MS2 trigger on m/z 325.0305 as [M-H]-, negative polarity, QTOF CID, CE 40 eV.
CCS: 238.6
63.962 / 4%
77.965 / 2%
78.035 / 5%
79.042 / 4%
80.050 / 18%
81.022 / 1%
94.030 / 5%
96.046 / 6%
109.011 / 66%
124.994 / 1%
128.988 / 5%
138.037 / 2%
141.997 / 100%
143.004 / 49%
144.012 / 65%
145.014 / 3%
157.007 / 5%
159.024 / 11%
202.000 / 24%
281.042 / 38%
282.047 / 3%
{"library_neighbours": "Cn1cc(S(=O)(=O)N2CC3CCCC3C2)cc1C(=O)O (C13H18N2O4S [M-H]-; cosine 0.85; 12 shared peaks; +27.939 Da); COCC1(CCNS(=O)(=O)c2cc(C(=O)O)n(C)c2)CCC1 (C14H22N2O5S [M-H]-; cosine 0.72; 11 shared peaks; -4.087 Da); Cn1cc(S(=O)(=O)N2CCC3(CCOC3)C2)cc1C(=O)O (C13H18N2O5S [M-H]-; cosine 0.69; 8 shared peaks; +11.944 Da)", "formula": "C13H14N2O4S2", "precursor_ion": "C13H13N2O4S2-", "smiles": "Cn1cc(S(=O)(=O)N2CCc3sccc3C2)cc1C(=O)O"}
